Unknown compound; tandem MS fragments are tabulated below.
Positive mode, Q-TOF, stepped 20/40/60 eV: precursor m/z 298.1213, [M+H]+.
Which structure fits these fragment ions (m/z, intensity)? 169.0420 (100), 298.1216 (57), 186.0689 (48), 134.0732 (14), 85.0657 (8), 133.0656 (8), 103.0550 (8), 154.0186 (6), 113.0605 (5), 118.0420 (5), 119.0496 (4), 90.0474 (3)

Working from [M+H]+: M = 298.1213 - 1.0073 = 297.1140 Da.
Of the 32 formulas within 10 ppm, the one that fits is C15H20ClNO3 (+2.9 ppm, RDBE 6).
Fragment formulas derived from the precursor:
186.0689 C9H13ClNO+, loss of C6H8O2
169.0420 C9H10ClO+, loss of C6H11NO2
154.0186 C8H7ClO+, loss of C7H14NO2
133.0656 C9H9O+, loss of C6H12ClNO2
119.0496 C8H7O+, loss of C7H14ClNO2
113.0605 C6H9O2+, loss of C9H12ClNO
103.0550 C8H7+, loss of C7H14ClNO3
90.0474 C7H6+, loss of C8H15ClNO3
85.0657 C5H9O+, loss of C10H12ClNO2
Hence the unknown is COc1ccc(CCNC(=O)C2CCCOC2)c(Cl)c1, corresponding to C15H20ClNO3.
